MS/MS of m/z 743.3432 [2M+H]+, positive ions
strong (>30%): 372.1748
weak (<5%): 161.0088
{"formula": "C20H25N3O2S", "instrument": "Bruker timsTOF Pro 2", "collision_energy": "20 eV", "ccs": "285.7"}
